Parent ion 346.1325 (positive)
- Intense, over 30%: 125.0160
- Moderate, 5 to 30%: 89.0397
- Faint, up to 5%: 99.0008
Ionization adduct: [M+H]+
Candidate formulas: C18H20ClN3O2 (+2.4 ppm), C14H26Cl2FNO3 (-6.2 ppm), C8H15F4N9O2 (-9.4 ppm); 65 CHNOPSFCl formulas within 10 ppm
Formula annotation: C18H20ClN3O2
Fragmentation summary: 125.0160 C7H6Cl+, 89.0397 C7H5+
SMILES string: CC1CNCCN1C(=O)c1ccc(=O)n(Cc2ccccc2Cl)c1
MS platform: Bruker timsTOF Pro 2
Which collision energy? 60 eV
Collision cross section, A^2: 181.6
